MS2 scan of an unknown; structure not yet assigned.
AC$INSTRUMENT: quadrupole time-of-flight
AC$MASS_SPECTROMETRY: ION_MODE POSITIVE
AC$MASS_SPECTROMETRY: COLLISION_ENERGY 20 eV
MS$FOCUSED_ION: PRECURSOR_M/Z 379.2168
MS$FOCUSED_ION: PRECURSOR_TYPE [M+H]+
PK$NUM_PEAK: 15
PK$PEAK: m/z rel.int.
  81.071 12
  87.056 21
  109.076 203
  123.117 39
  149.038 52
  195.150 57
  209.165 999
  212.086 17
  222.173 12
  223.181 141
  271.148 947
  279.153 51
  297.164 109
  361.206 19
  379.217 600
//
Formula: C19H30N4O2S
Groups: amide, tertiary amine, pyrazole
Smiles: CC(NC(=O)CN1CCS(=O)CC1c1cnn(C)c1)C1CC2CCC1C2
